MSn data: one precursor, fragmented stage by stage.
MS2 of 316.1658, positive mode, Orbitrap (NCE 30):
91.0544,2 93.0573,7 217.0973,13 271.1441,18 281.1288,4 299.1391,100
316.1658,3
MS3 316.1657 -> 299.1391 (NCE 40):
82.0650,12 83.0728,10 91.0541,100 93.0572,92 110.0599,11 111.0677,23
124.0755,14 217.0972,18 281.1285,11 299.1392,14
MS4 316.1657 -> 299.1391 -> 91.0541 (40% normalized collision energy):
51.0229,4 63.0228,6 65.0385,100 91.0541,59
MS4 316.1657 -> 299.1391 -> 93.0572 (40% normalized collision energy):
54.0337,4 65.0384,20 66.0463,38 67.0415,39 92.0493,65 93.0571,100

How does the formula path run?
C17H22N3O3+ -(H3N)-> C17H19N2O3+ -(C10H12N2O3)-> C7H7+
C17H22N3O3+ -(H3N)-> C17H19N2O3+ -(C11H12NO3)-> C6H7N+
1. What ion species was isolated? [M+H]+
2. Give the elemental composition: C17H21N3O3
3. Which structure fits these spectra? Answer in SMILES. NC(=O)C1CCN(C2CC(=O)N(Cc3ccccc3)C2=O)CC1
